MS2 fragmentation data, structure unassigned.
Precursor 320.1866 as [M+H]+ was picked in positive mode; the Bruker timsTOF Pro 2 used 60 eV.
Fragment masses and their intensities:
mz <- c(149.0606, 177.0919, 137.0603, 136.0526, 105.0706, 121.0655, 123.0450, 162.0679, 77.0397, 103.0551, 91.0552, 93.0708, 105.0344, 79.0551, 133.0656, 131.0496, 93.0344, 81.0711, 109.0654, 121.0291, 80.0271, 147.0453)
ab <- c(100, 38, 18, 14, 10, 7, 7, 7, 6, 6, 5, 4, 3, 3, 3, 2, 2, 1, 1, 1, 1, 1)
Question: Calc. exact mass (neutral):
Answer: 319.1784
Question: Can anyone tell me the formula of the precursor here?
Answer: C18H26NO4+
Question: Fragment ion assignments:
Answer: 177.0919 C11H13O2+, 162.0679 C10H10O2+, 149.0606 C9H9O2+, 137.0603 C8H9O2+, 136.0526 C8H8O2+, 123.0450 C7H7O2+, 121.0655 C8H9O+, 105.0706 C8H9+
Question: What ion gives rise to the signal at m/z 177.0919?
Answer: C11H13O2+
Question: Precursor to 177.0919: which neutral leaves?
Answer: C7H13NO2
Question: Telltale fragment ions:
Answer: 77.0397 = phenyl
Question: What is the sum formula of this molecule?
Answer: C18H25NO4
Question: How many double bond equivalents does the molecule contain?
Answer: 7
Question: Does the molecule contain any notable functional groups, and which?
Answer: amide; alcohol; benzene ring
Question: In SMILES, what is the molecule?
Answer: CC(C)(C(=O)NC1CCCCC1O)c1ccc2c(c1)OCCO2
